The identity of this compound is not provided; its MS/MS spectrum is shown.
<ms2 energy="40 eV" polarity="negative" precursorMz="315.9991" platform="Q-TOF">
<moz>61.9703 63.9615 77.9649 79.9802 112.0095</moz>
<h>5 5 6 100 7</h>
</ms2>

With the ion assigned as [M-H]-, the free molecule has mass 315.9991 + 1.0073 = 317.0064.
Formula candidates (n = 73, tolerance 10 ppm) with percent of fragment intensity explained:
C11H12ClN3O2S2 +1.4 ppm, 100%
C10H12N3O3PS2 +1.9 ppm, 100%
C14H5F2N3O2S -2.1 ppm, 100%
C9H8FN5O3S2 +3.5 ppm, 100%
C10H17Cl2NO2S2 -4.4 ppm, 100%
Coverage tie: C11H12ClN3O2S2 and C10H12N3O3PS2. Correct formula C11H12ClN3O2S2, mass error +1.4 ppm, RDBE 7.
Explaining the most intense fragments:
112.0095 C4H4N2S-, loss of C7H7ClNO2S
79.9802 H2NO2S-, loss of C11H9ClN2S
77.9649 NO2S-, loss of C11H11ClN2S
63.9615 O2S-, loss of C11H11ClN3S
61.9703 NOS-, loss of C11H11ClN2OS
Solution: 2-{[(2-chlorophenyl)methyl]amino}-4-methyl-1,3-thiazole-5-sulfonamide (C11H12ClN3O2S2), SMILES Cc1nc(NCc2ccccc2Cl)sc1S(N)(=O)=O.
